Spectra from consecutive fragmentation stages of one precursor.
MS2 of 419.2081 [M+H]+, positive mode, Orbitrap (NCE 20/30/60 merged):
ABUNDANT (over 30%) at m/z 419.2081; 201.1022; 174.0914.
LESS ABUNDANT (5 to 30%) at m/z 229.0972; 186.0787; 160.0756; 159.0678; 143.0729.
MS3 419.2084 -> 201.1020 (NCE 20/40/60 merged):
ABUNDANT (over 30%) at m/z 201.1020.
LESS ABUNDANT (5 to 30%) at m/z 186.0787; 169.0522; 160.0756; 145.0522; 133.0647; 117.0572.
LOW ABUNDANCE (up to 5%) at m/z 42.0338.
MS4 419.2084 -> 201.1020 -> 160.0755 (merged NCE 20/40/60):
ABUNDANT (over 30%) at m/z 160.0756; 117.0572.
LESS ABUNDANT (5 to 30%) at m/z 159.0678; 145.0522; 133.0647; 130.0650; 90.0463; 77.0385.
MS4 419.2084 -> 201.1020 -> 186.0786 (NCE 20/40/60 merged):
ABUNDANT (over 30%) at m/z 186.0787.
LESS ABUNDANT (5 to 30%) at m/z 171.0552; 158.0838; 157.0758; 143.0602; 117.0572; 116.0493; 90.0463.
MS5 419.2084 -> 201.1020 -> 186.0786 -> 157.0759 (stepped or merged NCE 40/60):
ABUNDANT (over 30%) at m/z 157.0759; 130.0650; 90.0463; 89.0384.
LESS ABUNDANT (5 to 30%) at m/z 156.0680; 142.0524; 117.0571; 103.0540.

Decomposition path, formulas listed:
C24H27N4O3+ -(C12H14N2O2)-> C12H13N2O+ -(C2H3N)-> C10H10NO+
C24H27N4O3+ -(C12H14N2O2)-> C12H13N2O+ -(CH3)-> C11H10N2O+ -(CHO)-> C10H9N2+
{"formula": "C24H26N4O3", "smiles": "COc1ccc(-c2n[nH]c(C)c2CC(=O)NCCc2c[nH]c3ccc(OC)cc23)cc1"}
